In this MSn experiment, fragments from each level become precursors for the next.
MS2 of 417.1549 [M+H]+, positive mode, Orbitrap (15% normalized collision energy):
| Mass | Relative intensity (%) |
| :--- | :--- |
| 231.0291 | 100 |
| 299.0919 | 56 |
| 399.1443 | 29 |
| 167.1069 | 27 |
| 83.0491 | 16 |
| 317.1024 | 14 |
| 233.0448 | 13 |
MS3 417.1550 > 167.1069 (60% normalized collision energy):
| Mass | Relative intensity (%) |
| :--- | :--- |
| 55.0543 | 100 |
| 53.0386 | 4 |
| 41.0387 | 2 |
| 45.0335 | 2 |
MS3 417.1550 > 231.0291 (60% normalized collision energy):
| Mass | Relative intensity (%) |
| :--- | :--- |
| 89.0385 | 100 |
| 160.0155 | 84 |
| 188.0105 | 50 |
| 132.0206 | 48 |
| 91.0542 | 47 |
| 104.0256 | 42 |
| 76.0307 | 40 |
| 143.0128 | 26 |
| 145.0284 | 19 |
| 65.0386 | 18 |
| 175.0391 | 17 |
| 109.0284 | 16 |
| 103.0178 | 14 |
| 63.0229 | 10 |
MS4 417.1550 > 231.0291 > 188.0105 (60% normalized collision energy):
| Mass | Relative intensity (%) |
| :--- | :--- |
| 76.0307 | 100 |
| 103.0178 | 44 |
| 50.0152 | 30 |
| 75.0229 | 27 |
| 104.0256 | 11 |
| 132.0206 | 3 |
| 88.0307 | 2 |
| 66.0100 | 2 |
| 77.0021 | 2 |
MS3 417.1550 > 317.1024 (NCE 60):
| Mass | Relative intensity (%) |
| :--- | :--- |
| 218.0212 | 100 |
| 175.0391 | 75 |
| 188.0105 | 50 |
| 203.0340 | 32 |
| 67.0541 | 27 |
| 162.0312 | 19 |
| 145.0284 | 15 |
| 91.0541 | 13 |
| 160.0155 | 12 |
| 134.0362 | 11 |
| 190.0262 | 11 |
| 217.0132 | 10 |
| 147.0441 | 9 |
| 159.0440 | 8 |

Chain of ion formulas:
C22H25O8+ -(C12H10O6)-> C10H15O2+
C22H25O8+ -(C10H18O3)-> C12H7O5+ -(C2H3O)-> C10H4O4+
C22H25O8+ -(C5H8O2)-> C17H17O6+
formula	C22H24O8
smiles	CC=C(C)C(=O)OC(COc1c2occc2c(OC)c2ccc(=O)oc12)C(C)(C)O
name	[3-Hydroxy-1-(4-methoxy-7-oxofuro[3,2-g]chromen-9-yl)oxy-3-methylbutan-2-yl] (E)-2-methylbut-2-enoate
